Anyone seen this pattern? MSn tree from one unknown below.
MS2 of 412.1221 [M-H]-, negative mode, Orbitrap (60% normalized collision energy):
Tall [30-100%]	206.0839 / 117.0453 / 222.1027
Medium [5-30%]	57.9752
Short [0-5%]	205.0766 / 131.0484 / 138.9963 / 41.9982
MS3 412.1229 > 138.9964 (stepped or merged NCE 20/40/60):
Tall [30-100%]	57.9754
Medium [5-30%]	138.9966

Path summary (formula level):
C23H18N5OS- -(C18H15N3)-> C5H3N2OS-
Which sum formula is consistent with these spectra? C23H19N5OS. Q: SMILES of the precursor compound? c1ccccc1C(NC(=O)Cc1csc(-n2cccc2)n1)c1nc2ccccc2[nH]1.
